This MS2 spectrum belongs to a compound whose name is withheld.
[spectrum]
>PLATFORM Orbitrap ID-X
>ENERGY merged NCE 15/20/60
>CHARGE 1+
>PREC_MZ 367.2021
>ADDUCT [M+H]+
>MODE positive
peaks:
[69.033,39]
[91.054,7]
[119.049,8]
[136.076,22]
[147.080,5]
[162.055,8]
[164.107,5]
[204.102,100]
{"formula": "C22H26N2O3", "groups": "lactam; secondary amine; benzene ring", "smiles": "CCC1Oc2cc(C(C)NCCc3ccc4c(c3)CCO4)ccc2NC1=O"}
